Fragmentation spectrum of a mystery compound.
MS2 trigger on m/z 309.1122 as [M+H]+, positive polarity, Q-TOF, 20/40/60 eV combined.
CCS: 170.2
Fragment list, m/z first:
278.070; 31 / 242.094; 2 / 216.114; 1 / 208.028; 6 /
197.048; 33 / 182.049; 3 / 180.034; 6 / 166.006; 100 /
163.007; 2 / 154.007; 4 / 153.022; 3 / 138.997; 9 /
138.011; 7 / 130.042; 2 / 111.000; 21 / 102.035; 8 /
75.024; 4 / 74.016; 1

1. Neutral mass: 308.1040
2. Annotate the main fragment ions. 278.070 C13H13ClN3O2+; 197.048 C9H10ClN2O+; 166.006 C8H5ClNO+; 138.997 C7H4ClO+; 111.000 C6H4Cl+
3. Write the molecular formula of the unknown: C14H17ClN4O2
4. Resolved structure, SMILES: CNC(=O)c1ccc(Cl)cc1NCc1noc(C(C)C)n1
5. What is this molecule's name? 4-chloro-N-methyl-2-({[5-(propan-2-yl)-1,2,4-oxadiazol-3-yl]methyl}amino)benzamide
